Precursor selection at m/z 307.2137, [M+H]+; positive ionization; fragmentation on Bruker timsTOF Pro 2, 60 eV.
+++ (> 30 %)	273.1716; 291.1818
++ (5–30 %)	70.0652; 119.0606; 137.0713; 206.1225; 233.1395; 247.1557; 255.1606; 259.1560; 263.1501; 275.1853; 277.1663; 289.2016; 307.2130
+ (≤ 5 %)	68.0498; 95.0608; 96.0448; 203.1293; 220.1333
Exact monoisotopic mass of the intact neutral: 306.2056. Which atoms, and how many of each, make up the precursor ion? C16H27N4O2+. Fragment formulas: 291.1818 C15H23N4O2+; 277.1663 C14H21N4O2+; 275.1853 C15H23N4O+; 273.1716 C15H21N4O+; 259.1560 C14H19N4O+; 247.1557 C13H19N4O+; 233.1395 C12H17N4O+; 70.0652 C4H8N+. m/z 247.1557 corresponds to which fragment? C13H19N4O+. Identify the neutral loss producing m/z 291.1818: CH4. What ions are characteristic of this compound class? 70.0652 = pyrrolinium (proline/pyrrolidine immonium). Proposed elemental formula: C16H26N4O2. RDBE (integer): 6. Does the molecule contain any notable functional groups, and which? alcohol, aniline nitrogen, pyrrolidine, pyrimidine. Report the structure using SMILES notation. N1(c2cc(N3CCC(O)C3)nc(C(C)(C)C)n2)CCC(O)C1.
